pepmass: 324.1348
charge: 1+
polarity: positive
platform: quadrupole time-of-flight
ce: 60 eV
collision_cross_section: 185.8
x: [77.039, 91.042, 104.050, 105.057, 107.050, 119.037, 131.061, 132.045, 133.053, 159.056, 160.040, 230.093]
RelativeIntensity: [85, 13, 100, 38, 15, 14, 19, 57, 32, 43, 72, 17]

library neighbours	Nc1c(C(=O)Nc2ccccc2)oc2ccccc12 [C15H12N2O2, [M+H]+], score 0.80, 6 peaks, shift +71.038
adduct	[M+H]+
candidate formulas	C13H20F3N3OS (-1.2 ppm), C18H17N3O3 (+1.6 ppm), C16H22NO4P (-3.5 ppm); 43 CHNOPSFCl formulas within 10 ppm
formula	C18H17N3O3
precursor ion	C18H18N3O3+
fragments	230.093 C12H12N3O2+, 159.056 C9H7N2O+, 133.053 C8H7NO+, 132.045 C8H6NO+, 131.061 C8H7N2+, 105.057 C7H7N+, 104.050 C7H6N+, 77.039 C6H5+
smiles	c1ccc(OCC(=O)Nc2cccc(-c3nnc(CC)o3)c2)cc1
name	N-[3-(5-ethyl-1,3,4-oxadiazol-2-yl)phenyl]-2-phenoxyacetamide
